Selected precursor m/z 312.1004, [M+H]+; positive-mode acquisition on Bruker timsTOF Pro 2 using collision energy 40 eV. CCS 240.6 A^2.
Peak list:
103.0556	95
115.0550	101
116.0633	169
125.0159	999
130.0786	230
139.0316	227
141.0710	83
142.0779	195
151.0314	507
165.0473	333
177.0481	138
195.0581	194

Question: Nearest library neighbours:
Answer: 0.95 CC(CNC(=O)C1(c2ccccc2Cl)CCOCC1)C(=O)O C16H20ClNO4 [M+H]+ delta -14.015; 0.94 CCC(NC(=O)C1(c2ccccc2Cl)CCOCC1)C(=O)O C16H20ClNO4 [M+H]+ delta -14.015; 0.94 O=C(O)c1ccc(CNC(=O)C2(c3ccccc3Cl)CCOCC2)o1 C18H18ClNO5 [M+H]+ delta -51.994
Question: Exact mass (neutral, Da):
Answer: 311.0924
Question: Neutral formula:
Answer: C15H18ClNO4
Question: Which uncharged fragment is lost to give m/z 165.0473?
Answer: C5H9NO4
Question: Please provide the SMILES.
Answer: CN(CC(=O)O)C(=O)C1(c2ccccc2Cl)CCOCC1
